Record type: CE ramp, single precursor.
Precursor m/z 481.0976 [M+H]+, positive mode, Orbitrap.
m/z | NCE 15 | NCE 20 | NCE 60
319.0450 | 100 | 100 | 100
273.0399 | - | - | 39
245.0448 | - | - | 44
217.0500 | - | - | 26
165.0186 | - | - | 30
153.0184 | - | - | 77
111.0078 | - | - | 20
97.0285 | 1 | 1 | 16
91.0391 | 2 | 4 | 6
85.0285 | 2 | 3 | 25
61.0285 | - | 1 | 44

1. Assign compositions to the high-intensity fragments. 319.0450 C15H11O8+; 273.0399 C14H9O6+; 165.0186 C8H5O4+; 153.0184 C7H5O4+; 111.0078 C5H3O3+; 97.0285 C5H5O2+; 85.0285 C4H5O2+; 61.0285 C2H5O2+
2. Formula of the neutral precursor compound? C21H20O13
3. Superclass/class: Phenylpropanoids and polyketides > Flavonoids > Flavonoid glycosides
4. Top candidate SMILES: c1c(O)cc(O)c2c(=O)c(OC3OC(CO)C(O)C(O)C3O)c(-c3cc(O)c(O)c(O)c3)oc12
5. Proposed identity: myricetin-3-O-hexoside
